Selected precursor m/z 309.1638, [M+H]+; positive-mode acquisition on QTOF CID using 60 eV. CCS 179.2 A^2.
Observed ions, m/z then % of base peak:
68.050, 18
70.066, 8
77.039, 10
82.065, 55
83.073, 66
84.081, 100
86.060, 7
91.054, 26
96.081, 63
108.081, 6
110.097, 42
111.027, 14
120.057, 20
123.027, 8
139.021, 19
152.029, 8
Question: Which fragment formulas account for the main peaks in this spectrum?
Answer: 139.021 C7H7OS+, 120.057 C8H8O+, 110.097 C7H12N+, 96.081 C6H10N+, 91.054 C7H7+, 84.081 C5H10N+, 83.073 C5H9N+, 82.065 C5H8N+
Question: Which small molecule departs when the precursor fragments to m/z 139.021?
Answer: C9H18N2O
Question: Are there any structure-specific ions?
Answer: 84.081 = tetrahydropyridinium (piperidine type); 77.039 = phenyl
Question: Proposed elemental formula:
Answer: C16H24N2O2S
Question: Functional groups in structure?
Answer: amide, tertiary amine, thioether, benzene ring, piperidine
Question: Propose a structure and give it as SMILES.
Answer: C1C(C(=O)NC)CCCN1CCOc1ccc(SC)cc1
